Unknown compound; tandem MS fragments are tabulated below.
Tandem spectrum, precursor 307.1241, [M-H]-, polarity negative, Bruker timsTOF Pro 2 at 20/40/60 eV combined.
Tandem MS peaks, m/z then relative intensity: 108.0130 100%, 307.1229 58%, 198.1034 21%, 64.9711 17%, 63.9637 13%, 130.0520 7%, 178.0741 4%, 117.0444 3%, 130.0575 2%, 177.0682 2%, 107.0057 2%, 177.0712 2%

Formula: C14H20N4O2S
Groups: tertiary amine; sulfonamide; benzene ring; pyrrolidine; pyrazole
Smiles: S(=O)(=O)(NCC)C1CCN(Cc2cccc3cn[nH]c23)C1
